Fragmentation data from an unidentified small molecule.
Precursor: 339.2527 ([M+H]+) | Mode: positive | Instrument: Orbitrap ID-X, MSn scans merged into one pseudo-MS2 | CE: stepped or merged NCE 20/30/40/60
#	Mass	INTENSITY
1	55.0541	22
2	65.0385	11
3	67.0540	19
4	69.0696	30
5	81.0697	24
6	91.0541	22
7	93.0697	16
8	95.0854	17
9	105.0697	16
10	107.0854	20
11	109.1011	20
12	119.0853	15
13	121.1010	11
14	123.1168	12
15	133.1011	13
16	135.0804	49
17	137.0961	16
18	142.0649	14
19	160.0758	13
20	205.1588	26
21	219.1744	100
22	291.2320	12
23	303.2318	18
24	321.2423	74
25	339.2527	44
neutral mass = 338.2457
precursor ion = C20H35O4+
fragments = 321.2423 C20H33O3+, 219.1744 C15H23O+, 135.0804 C9H11O+
neutral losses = H2O (water) to 321.2423
diagnostic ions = 69.0696 = prenyl cation
formula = C20H34O4
rdbe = 4
groups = ketone; alcohol
smiles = CC12CCCC(C)(C)C1C(=O)C=C(C)C2CCC(C)(O)C(O)CO
